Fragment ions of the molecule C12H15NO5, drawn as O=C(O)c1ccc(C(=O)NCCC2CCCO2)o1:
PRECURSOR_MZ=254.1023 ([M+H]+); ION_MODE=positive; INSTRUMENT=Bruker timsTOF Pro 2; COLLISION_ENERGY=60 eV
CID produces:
77.040 10
79.056 21 C6H7+
81.070 5 C6H9+
95.014 87 C5H3O2+
111.009 3 C5H3O3+
138.019 2 C6H4NO3+
139.004 100 C6H3O4+
